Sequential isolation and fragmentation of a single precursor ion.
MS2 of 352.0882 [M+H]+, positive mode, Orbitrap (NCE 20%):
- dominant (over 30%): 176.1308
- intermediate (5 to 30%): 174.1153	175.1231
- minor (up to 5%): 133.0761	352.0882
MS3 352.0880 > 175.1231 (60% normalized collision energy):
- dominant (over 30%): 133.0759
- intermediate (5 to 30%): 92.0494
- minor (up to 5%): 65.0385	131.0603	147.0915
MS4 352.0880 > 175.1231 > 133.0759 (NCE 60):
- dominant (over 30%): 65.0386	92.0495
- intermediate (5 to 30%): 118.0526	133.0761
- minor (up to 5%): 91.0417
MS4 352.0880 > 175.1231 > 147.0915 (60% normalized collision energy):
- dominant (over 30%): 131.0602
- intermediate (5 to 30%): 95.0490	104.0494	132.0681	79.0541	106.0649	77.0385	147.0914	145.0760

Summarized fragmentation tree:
C16H19ClN3O2S+ -(C5H4ClNO2S)-> C11H15N2+ -(C3H6)-> C8H9N2+
C16H19ClN3O2S+ -(C5H4ClNO2S)-> C11H15N2+ -(C2H4)-> C9H11N2+
Question: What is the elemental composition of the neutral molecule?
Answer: C16H18ClN3O2S
Question: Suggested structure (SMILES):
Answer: O=S(=O)(c1cncc(Cl)c1)N1CC(C)CN(C)c2ccccc21
